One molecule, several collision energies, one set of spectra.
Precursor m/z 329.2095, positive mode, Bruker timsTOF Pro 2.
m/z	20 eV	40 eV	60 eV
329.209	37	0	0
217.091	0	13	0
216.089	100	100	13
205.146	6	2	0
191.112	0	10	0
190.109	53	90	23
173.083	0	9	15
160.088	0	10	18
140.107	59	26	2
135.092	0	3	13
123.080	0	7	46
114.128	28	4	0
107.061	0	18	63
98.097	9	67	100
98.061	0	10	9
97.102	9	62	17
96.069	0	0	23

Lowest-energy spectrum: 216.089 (C10H10N5O+) on top. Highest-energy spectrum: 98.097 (C6H12N+) on top.
{"adduct": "[M+H]+", "formula": "C17H24N6O", "smiles": "Cc1cc(C)nc(-n2nccc2NC(=O)N2CC(C)CC2(C)C)n1", "name": "N-[1-(4,6-dimethylpyrimidin-2-yl)-1H-pyrazol-5-yl]-2,2,4-trimethylpyrrolidine-1-carboxamide"}
